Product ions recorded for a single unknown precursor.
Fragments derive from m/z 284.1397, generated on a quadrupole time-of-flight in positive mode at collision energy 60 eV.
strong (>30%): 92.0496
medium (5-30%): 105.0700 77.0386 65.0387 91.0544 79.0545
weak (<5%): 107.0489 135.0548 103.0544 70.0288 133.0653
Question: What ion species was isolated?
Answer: [M+H]+
Question: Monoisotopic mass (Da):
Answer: 283.1321
Question: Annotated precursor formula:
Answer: C16H18N3O2+
Question: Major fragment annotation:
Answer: 105.0700 C8H9+; 92.0496 C6H6N+; 91.0544 C7H7+; 77.0386 C6H5+; 65.0387 C5H5+
Question: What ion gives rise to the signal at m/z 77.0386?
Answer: C6H5+
Question: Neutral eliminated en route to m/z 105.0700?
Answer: C8H9N3O2
Question: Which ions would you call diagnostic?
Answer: 91.0544 = benzyl/tropylium; 77.0386 = phenyl
Question: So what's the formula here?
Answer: C16H17N3O2
Question: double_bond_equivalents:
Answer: 10
Question: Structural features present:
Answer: urea, benzene ring, pyridine
Question: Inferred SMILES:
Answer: O=C(NCc1ccccn1)N1CCOc2ccccc2C1
